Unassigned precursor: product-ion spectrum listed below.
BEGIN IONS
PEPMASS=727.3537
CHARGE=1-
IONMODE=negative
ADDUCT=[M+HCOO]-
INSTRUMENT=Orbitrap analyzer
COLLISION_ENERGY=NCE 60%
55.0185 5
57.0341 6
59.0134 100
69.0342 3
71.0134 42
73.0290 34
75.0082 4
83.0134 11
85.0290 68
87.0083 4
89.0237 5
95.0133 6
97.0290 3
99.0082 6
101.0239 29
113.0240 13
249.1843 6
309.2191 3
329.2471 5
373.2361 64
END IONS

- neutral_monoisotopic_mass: 682.3564
- Give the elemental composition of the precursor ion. C36H55O15-
- Major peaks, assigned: 373.2361 C23H33O4-, 85.0290 C4H5O2-, 59.0134 C2H3O2-
- Deduce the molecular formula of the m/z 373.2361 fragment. C23H33O4-
- Neutral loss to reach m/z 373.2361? C13H22O11
- Notable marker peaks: 113.0240 = hexuronic-acid or hexose ring fragment; 59.0134 = acetate or sugar cross-ring ion
- Anyone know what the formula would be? C35H54O13
- Double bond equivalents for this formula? 9
- Which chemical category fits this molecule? Lipids and lipid-like molecules > Steroids and steroid derivatives > Steroid lactones
- npclassifier: Terpenoids / Steroids / Cardenolides
- What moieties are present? lactone, alcohol, glycoside, steroid-type tetracycle
- What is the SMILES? CC1OC(OC2CCC3(C)C(CCC4C3CCC3(C)C(C5=CC(=O)OC5)CCC43O)C2)C(OC2OC(CO)C(O)C(O)C2O)C(O)C1O
- From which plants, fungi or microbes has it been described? Digitalis lanata
